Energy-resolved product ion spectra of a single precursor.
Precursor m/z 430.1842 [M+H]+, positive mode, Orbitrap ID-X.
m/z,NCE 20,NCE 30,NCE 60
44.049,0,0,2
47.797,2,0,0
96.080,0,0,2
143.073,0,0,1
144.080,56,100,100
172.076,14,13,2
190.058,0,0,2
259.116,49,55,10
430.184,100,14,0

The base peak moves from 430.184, C22H23F3N5O+, at the lowest energy to 144.080, C10H10N+, at the highest.
For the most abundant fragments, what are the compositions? 259.116 C11H14F3N4+; 172.076 C11H10NO+; 144.080 C10H10N+. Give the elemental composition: C22H22F3N5O. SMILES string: Cn1cc(CC(=O)N2CC3CN(c4nccc(C(F)(F)F)n4)CC3C2)c2ccccc21.
